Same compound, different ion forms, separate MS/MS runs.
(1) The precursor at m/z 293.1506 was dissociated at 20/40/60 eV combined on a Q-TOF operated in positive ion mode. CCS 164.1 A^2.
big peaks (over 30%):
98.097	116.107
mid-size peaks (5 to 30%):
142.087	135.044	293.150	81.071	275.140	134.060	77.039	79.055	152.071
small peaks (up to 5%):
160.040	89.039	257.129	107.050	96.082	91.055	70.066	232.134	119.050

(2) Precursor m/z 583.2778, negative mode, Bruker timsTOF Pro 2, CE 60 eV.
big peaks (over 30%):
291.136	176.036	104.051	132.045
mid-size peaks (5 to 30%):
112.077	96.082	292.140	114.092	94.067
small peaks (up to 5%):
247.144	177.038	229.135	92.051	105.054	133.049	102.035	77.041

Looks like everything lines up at 292.1433 from 293.1506 as [M+H]+; 292.1425 from 583.2778 as [2M-H]- neutral.
{"formula": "C15H20N2O4", "fragments": "from the [M+H]+ precursor, 142.087 C7H12NO2+; 135.044 C8H7O2+; 116.107 C6H14NO+; 98.097 C6H12N+; 81.071 C6H9+", "smiles": "CC1CC(O)CN(C(=O)NCc2cccc(C(=O)O)c2)C1"}
